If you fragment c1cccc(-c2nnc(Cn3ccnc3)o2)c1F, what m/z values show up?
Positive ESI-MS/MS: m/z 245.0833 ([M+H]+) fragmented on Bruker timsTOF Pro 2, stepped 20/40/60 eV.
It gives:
strong (>30%): 123.0248 245.0841 [C12H10FN4O+]
medium (5-30%): 69.0456 [C3H5N2+] 75.0238 81.0456 95.0295 [C6H4F+] 101.0391 121.0452 177.0466 [C9H6FN2O+]
weak (<5%): 74.0159 124.0511
CCS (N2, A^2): 158.7
